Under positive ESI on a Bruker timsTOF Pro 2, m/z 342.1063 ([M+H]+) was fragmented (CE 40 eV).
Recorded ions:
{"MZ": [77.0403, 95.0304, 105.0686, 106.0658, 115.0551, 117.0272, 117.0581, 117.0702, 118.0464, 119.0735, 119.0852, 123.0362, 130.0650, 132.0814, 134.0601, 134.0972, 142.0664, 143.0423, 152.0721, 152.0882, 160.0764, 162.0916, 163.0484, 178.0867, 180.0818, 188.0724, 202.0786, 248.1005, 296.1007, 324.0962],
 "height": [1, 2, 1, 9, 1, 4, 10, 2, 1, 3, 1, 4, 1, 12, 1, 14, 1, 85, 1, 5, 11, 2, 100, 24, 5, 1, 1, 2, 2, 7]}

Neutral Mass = 341.0987
Precursor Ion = C15H15F3N3O3+
Fragments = 324.0962 C15H13F3N3O2+, 178.0867 C10H12NO2+, 163.0484 C6H6F3N2+, 119.0735 C8H9N+
Neutral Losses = H2O (water) to 324.0962
Formula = C15H14F3N3O3
Rdbe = 9
Groups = carboxylic acid, amide, benzene ring, pyrazole, trifluoromethyl
Smiles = Cc1ccc(NC(=O)C(C)n2ccc(C(F)(F)F)n2)cc1C(=O)O
